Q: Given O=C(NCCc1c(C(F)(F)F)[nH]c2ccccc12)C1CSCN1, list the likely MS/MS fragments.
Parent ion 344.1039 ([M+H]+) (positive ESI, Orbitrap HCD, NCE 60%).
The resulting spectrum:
44.0493 8
58.9948 13
61.0104 7
88.0212 100
129.0695 4
142.0648 4
143.0727 14
144.0805 6
156.0804 9
169.0758 75
172.0554 6
180.0618 4
189.0820 39
192.0617 10
201.0822 4
210.1025 9
212.0680 8
224.0818 4
227.0637 8
238.0974 17
